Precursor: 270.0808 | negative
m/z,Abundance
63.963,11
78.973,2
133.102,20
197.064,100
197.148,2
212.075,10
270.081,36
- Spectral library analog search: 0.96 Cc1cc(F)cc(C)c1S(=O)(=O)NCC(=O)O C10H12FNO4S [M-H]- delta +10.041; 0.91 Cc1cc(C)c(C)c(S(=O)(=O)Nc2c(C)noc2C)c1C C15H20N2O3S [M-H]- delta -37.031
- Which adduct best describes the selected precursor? [M-H]-
- Monoisotopic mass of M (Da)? 271.0878
- Suggest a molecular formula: C12H17NO4S
- Product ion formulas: 212.075 C10H14NO2S-; 197.064 C10H13O2S-; 133.102 C10H13-; 63.963 O2S-
- Please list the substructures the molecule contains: carboxylic acid; sulfonamide; benzene ring
- Proposed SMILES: Cc1cc(C)c(C)c(S(=O)(=O)NCC(=O)O)c1C
- MS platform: Bruker timsTOF Pro 2
- Energy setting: 20/40/60 eV combined
- CCS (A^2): 162.3
